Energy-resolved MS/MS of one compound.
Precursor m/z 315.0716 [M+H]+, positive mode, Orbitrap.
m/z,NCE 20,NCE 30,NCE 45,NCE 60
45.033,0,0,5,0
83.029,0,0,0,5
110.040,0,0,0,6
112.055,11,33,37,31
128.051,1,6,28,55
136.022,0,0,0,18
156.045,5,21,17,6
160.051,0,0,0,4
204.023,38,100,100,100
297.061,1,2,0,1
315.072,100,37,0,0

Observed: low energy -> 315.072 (C15H12FN4OS+) base peak; high energy -> 204.023 (C9H6N3OS+) base peak.
Neutral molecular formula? C15H11FN4OS
Deduced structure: c1(C(=O)Nc2nc(-c3ccccn3)cs2)ncc(C)cc1F
